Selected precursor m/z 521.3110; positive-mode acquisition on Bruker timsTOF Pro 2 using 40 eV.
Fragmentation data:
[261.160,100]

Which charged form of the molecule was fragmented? [2M+H]+. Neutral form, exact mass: 260.1525. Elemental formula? C15H20N2O2. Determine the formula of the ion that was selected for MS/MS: C30H41N4O4+. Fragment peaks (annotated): 261.160 C15H21N2O2+. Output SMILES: O=C(Cc1cccc(O)c1)N1CCC2(CCNC2)C1.
